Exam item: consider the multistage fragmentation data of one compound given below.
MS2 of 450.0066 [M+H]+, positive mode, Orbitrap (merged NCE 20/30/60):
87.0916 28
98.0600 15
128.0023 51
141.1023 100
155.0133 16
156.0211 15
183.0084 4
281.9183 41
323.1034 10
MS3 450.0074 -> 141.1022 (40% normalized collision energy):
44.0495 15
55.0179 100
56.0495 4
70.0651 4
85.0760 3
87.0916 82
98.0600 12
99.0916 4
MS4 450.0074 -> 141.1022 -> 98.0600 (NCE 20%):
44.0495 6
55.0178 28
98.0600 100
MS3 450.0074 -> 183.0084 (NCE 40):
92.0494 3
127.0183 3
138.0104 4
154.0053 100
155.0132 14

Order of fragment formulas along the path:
C15H18ClIN3O3+ -(C8H5ClINO2)-> C7H13N2O+ -(C2H5N)-> C5H8NO+
1. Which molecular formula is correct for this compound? C15H17ClIN3O3
2. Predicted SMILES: c1c(O)c(NCC(=O)N2CCN(C(=O)C=C)CC2)cc(I)c1Cl
3. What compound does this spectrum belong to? K-Ras(G12C) inhibitor 12
